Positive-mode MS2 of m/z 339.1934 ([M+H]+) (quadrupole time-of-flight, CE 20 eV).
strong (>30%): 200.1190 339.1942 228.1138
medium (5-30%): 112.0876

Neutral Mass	338.1855
Formula	C18H22N6O
Fragments	228.1138 C13H14N3O+, 200.1190 C12H14N3+, 112.0876 C5H10N3+
Smiles	n1(C)nc(C)cc1NC(=O)CNc1cc(C)n(-c2ccc(C)cc2)n1
